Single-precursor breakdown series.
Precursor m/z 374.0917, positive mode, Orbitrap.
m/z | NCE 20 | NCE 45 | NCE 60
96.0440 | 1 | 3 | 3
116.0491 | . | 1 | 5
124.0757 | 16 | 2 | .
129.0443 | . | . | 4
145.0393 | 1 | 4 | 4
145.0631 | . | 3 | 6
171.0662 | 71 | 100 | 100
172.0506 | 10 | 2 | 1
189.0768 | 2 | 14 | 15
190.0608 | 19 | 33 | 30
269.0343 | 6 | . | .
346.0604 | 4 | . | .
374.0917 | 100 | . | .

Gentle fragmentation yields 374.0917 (C16H16N5O4S+) as the main ion, while stronger fragmentation makes 171.0662 (C9H7N4+) the main ion.
ADDUCT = [M+H]+
FRAGMENTS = 189.0768 C9H9N4O+, 172.0506 C9H6N3O+, 171.0662 C9H7N4+, 124.0757 C7H10NO+
FORMULA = C16H15N5O4S
SMILES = CCOc1ncccc1S(=O)(=O)NC(=O)c1ccc(-n2cnnc2)cc1
